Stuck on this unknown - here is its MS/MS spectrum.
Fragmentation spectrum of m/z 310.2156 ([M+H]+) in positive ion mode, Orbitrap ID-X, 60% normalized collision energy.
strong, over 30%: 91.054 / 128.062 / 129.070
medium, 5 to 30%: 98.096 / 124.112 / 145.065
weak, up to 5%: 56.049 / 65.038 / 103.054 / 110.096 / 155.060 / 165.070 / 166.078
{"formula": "C21H27NO", "groups": "alcohol; tertiary amine; benzene ring; piperidine", "smiles": "OC(CCCN1CCCCC1)(c1ccccc1)c1ccccc1", "name": "Diphenidol"}
